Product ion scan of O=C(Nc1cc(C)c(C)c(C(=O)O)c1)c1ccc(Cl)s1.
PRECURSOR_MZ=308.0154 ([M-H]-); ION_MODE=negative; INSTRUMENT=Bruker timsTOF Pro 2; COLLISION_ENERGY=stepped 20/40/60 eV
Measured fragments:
BEGIN PEAKS
x=80.9812 y=399 (C4HS-)
x=116.9576 y=645 (C4H2ClS-)
x=146.0614 y=444 (C9H8NO-)
x=190.0510 y=1000 (C10H8NO3-)
x=264.0266 y=134 (C13H11ClNOS-)
x=308.0169 y=512 (C14H11ClNO3S-)
END PEAKS
